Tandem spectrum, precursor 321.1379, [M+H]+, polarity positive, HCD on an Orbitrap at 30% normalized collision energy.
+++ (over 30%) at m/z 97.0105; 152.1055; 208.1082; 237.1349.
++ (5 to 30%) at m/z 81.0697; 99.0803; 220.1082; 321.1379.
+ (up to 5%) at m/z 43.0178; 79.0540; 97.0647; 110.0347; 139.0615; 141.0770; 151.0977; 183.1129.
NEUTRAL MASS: 320.1307
PRECURSOR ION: C15H21N4O2S+
FRAGMENTS: 237.1349 C11H17N4O2+; 208.1082 C10H14N3O2+; 152.1055 C7H12N4+
FORMULA: C15H20N4O2S
RDBE: 8
GROUPS: urea, thiophene, pyrazole
SMILES: O=C(NCc1cccs1)Nc1cnn(CC2CCCCO2)c1
